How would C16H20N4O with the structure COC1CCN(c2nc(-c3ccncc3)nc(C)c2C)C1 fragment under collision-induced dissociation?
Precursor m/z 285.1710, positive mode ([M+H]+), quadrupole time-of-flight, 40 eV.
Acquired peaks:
strong: 213.114 [C12H13N4+] 214.121 225.114 [C13H13N4+] 253.145 [C15H17N4+] 257.140 [C14H17N4O+] 285.172 [C16H21N4O+] | medium: 140.108 143.061 [C9H7N2+] 184.087 [C11H10N3+] 185.095 186.102 [C11H12N3+] 242.116 [C13H14N4O+]
